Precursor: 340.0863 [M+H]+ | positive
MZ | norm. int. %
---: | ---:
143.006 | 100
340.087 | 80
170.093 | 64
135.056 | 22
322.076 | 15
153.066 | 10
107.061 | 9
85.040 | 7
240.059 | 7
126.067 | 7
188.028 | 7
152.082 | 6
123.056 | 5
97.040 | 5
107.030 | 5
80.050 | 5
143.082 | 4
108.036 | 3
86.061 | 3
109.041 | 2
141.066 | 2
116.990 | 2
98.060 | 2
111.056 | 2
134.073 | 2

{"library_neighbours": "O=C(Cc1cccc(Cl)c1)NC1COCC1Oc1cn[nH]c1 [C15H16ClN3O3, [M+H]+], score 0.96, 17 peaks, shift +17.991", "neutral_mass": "339.0786", "candidate_formulas": "C10H12F3N5O5 (-0.1 ppm), C15H15ClFN3O3 (+1.3 ppm), C10H20F3NO4S2 (+1.3 ppm), C9H20Cl2FN3O5 (+7.7 ppm); 87 CHNOPSFCl formulas within 10 ppm", "formula": "C15H15ClFN3O3", "fragments": "322.076 C15H14ClFN3O2+; 143.006 C7H5ClF+; 135.056 C7H7N2O+; 107.061 C6H7N2+; 85.040 C3H5N2O+", "smiles": "O=C(Cc1ccc(F)c(Cl)c1)NC1COCC1Oc1cn[nH]c1", "name": "2-(3-chloro-4-fluorophenyl)-N-[(3S,4S)-4-(1H-pyrazol-4-yloxy)oxolan-3-yl]acetamide", "instrument": "Bruker timsTOF Pro 2", "collision_energy": "stepped 20/40/60 eV", "ccs": "168.5"}
